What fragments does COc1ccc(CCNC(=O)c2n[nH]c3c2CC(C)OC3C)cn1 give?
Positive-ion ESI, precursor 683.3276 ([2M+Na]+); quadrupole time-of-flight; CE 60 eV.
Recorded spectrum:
mz,intensity
136.0750,3
161.0714,4
179.0822,9
353.1587,100
